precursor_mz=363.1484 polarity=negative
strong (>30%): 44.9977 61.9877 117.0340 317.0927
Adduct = [M+Cl]-
Neutral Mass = 328.1787
Formula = C19H24N2O3
Rdbe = 9
Groups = amide; benzene ring
Smiles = CC(C)CC(C(=O)Nc1ccc2c(c1)OCCCO2)n1cccc1
Name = N-(3,4-dihydro-2H-1,5-benzodioxepin-7-yl)-4-methyl-2-(1H-pyrrol-1-yl)pentanamide
Instrument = Orbitrap ID-X
Collision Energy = NCE 15/20/60 merged
